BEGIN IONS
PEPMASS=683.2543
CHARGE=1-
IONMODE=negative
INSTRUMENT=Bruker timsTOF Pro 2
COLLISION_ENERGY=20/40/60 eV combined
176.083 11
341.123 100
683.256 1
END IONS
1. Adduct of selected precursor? [2M-H]-
2. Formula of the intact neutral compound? C15H17F3N4O2
3. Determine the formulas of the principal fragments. 341.123 C15H16F3N4O2-, 176.083 C9H10N3O-
4. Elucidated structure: Cc1nc2cc(=O)[nH]n2c(C)c1CC(=O)NC1CC(C(F)(F)F)C1
5. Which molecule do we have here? 2-{5,7-dimethyl-2-oxo-1H,2H-pyrazolo[1,5-a]pyrimidin-6-yl}-N-[3-(trifluoromethyl)cyclobutyl]acetamide
